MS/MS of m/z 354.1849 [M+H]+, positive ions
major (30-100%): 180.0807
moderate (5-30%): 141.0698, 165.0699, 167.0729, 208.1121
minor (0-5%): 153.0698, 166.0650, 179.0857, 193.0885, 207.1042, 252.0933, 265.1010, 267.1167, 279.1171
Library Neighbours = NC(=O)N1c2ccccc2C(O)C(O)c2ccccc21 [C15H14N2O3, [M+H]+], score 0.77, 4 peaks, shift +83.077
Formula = C25H23NO
Smiles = OC(c1ccc2ccccc2c1)(c1ccc2ccccc2c1)C1CCCN1
Name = (R)-DI-2-NAPHTHYLPROLINOL
Instrument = Orbitrap ID-X
Collision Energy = 60% (normalized)
